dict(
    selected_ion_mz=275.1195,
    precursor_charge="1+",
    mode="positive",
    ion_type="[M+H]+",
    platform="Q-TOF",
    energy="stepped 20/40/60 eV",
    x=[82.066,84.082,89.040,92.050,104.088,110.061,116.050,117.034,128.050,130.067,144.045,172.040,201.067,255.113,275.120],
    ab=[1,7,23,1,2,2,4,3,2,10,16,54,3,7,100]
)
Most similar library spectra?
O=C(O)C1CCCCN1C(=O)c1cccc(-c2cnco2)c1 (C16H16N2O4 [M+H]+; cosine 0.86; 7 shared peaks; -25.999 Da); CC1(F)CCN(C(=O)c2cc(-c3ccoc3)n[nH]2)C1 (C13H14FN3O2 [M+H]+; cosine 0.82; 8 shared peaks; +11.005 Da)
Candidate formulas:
C17H19ClO (-0.8 ppm), C15H15FN2O2 (+1.7 ppm), C18H14N2O (+5.9 ppm); 25 CHNOPSFCl formulas within 10 ppm
Neutral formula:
C15H15FN2O2
Peak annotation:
255.113 C15H15N2O2+, 172.040 C10H6NO2+, 130.067 C6H9FNO+, 116.050 C5H7FNO+, 84.082 C5H10N+
Which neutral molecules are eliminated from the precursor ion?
FH (hydrogen fluoride) to 255.113
List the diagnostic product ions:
84.082 = tetrahydropyridinium (piperidine type)
Candidate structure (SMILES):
O=C(c1c[nH]c(=O)c2ccccc12)N1CCCC(F)C1
